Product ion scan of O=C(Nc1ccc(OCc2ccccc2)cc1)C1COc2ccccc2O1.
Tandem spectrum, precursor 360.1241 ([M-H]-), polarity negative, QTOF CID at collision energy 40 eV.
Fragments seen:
* 93.034   7
* 106.030   6
* 108.021   7
* 109.029   5
* 120.046   61
* 121.031   13
* 134.025   100
* 161.048   5
Ion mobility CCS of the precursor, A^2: 200.2
